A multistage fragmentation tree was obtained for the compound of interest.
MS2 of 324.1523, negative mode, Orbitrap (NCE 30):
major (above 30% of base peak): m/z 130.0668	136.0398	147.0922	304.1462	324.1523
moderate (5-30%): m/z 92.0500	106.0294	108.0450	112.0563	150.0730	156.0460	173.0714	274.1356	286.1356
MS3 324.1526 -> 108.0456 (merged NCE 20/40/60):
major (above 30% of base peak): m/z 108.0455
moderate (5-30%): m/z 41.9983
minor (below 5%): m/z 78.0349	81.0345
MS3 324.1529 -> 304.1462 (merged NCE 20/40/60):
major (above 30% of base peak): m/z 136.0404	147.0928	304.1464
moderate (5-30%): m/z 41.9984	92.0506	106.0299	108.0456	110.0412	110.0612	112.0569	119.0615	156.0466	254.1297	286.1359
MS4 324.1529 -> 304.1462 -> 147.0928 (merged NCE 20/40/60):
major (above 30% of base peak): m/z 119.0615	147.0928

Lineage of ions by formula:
C16H20F2N3O2- -(C10H14F2N2O)-> C6H6NO-
C16H20F2N3O2- -(FH)-> C16H19FN3O2- -(C7H8FNO2)-> C9H11N2-
Which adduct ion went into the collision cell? [M-H]-
Determine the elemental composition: C16H21F2N3O2
Structural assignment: O=C(Nc1cnc2c(c1)CCCC2)N1CCC(F)(F)C(CO)C1
